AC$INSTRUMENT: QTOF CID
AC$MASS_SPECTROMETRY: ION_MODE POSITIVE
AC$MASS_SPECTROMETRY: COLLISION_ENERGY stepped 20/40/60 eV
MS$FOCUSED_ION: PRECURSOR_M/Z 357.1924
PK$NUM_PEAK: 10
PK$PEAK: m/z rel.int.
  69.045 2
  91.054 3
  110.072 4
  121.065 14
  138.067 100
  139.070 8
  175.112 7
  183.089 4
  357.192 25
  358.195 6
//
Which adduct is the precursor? [M+H]+. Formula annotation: C19H24N4O3. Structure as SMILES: COc1cccc(CC(NC(=O)C(=O)Nc2cc(C)nn2C)C2CC2)c1.
